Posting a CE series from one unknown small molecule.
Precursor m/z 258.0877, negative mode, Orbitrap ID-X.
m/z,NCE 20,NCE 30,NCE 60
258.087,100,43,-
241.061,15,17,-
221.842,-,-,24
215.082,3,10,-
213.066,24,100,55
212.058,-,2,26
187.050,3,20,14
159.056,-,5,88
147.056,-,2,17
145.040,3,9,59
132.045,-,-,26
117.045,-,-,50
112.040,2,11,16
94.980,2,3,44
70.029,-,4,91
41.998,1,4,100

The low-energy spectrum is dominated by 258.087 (C13H12N3O3-), the high-energy spectrum by 41.998 (CNO-).
Which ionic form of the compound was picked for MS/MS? [M-H]-
Main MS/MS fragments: 241.061 C13H9N2O3-; 213.066 C12H9N2O2-; 212.058 C12H8N2O2-; 187.050 C10H7N2O2-; 159.056 C9H7N2O-; 147.056 C8H7N2O-; 145.040 C8H5N2O-; 132.045 C8H6NO-
Top-ranked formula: C13H13N3O3
Please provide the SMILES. C1CC(N2Cc3c(N)cccc3C2=O)C(=O)NC1=O
Known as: Lenalidomide
